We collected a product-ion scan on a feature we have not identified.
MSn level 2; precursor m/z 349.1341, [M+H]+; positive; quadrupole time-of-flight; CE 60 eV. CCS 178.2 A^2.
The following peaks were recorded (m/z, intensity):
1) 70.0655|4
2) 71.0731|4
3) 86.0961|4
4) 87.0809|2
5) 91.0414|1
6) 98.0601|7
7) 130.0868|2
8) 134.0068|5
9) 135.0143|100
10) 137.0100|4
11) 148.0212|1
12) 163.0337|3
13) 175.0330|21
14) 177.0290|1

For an [M+H]+ ion, the uncharged species has mass 349.1341 - 1.0073 = 348.1268 Da.
formula_candidates=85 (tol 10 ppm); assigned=C16H20N4O3S; error=+3.5 ppm; rdbe=9
Taking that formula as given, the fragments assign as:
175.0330 C9H7N2S+, loss of C7H14N2O3
98.0601 C5H8NO+, loss of C11H13N3O2S
86.0961 C5H12N+, loss of C11H9N3O3S
71.0731 C4H9N+, loss of C12H12N3O3S
70.0655 C4H8N+, loss of C12H13N3O3S
Suggested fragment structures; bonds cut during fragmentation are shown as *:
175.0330 *Cc1nc(-c2ccccn2)cs1
71.0731 *NC(*)C(C)C
70.0655 *NC(*)C(C)C
Final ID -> COC(=O)NC(C(=O)NCc1nc(-c2ccccn2)cs1)C(C)C | C16H20N4O3S
